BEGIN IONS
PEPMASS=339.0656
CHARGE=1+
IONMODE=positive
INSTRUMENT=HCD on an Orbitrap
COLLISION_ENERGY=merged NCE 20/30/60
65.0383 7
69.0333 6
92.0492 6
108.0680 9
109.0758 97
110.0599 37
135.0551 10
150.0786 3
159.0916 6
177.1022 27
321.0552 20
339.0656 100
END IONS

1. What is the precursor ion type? [M+H]+
2. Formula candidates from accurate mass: C14H12ClFN4O3 (+0.4 ppm), C15H10N6O2S (-0.8 ppm), C16H16Cl2N2O2 (-1.7 ppm), C14H20ClFO2S2 (+1.8 ppm), C8H13ClFN8O2P (+3.4 ppm); 61 CHNOPSFCl formulas within 5 ppm
3. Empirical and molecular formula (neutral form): C16H16Cl2N2O2
4. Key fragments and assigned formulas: 321.0552 C16H15Cl2N2O+, 177.1022 C10H13N2O+, 109.0758 C6H9N2+
5. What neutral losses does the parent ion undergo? H2O (water) to 321.0552
6. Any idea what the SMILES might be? Cc1ccc(NC(=O)CCCOc2ccc(Cl)cc2Cl)nc1
